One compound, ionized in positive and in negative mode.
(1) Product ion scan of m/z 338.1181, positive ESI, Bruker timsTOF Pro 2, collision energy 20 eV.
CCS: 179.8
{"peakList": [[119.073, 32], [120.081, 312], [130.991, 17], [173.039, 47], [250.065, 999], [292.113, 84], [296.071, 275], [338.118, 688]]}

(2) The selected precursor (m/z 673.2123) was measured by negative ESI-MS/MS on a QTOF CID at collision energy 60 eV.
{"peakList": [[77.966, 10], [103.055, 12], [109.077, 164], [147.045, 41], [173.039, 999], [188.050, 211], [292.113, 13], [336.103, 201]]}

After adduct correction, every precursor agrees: 337.1108 from 338.1181 as [M+H]+; 337.1098 from 673.2123 as [2M-H]-.
FORMULA	C15H19N3O4S
FRAGMENTS	from the [2M-H]- precursor, 336.103 C15H18N3O4S-, 173.039 C6H9N2O2S-, 147.045 C9H7O2-, 109.077 C6H9N2-
SMILES	CC(C)n1cc(S(=O)(=O)NC(Cc2ccccc2)C(=O)O)cn1
NAME	(2R)-3-phenyl-2-[1-(propan-2-yl)-1H-pyrazole-4-sulfonamido]propanoic acid
